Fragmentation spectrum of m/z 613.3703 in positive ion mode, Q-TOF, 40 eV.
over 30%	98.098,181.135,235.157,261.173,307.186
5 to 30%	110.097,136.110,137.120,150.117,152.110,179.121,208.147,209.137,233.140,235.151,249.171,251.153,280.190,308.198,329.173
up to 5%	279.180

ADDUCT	[2M+H]+
NEUTRAL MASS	306.1804
PRECURSOR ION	C28H45N12O4+
FRAGMENTS	208.147 C11H18N3O+, 181.135 C10H17N2O+, 110.097 C7H12N+, 98.098 C6H12N+
FORMULA	C14H22N6O2
RDBE	7
GROUPS	alcohol, secondary amine
SMILES	CCc1noc(CNC2CCCCC2n2cc(CO)nn2)n1
